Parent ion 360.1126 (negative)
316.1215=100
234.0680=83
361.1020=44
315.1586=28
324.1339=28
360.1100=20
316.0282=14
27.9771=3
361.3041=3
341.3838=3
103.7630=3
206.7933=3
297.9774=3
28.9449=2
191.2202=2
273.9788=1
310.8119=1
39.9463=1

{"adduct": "[M-H]-", "formula": "C18H20ClN3O3", "neutral_losses": "ClH (hydrogen chloride) to 324.1339, CO2 (carbon dioxide) to 316.1215", "smiles": "Cn1nc(C(=O)O)cc1C(=O)N1CCCCCC1c1ccc(Cl)cc1", "instrument": "Bruker timsTOF Pro 2", "collision_energy": "20 eV", "ccs": "191.6"}
